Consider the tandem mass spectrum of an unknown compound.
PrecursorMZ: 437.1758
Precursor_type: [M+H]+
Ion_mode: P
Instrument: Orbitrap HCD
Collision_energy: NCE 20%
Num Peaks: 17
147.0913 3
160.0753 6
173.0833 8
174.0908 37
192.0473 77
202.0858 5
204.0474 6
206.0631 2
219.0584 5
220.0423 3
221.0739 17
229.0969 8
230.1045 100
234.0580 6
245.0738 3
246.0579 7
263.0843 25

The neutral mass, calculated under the [M+H]+ assumption, is 437.1758 - 1.0073 = 436.1685 Da.
Within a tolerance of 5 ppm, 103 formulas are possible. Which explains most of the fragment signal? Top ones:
C23H30Cl2N2O2 +0.2 ppm, 100%
C22H30ClN2O3P +0.6 ppm, 100%
C22H24N6O2S +0.9 ppm, 100%
The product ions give C22H24N6O2S and C23H30Cl2N2O2 the same support; formula: C22H24N6O2S (+0.9 ppm, RDBE 14).
Which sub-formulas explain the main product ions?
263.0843 C13H15N2O2S+, loss of C9H10N4
246.0579 C13H12NO2S+, loss of C9H13N5
234.0580 C12H12NO2S+, loss of C10H13N5
229.0969 C13H13N2O2+, loss of C9H12N4S
221.0739 C11H13N2OS+, loss of C11H12N4O
219.0584 C11H11N2OS+, loss of C11H14N4O
202.0858 C12H12NO2+, loss of C10H13N5S
174.0908 C11H12NO+, loss of C11H13N5OS
160.0753 C10H10NO+, loss of C12H15N5OS
Molecule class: Azoles / Tetrazoles
The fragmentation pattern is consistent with CCc1ccccc1-n1nnnc1SCC(=O)NCCc1c[nH]c2cc(OC)ccc12, formula C22H24N6O2S.
